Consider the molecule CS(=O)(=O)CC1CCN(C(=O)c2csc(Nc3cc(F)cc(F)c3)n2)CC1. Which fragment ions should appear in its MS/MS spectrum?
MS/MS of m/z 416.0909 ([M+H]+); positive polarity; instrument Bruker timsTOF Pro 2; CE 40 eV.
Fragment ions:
(140.0317,3)
(169.9885,2)
(170.9951,3)
(211.0143,17)
(239.0095,100) "C10H5F2N2OS+"
(257.0200,10)
Ion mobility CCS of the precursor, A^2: 193.1
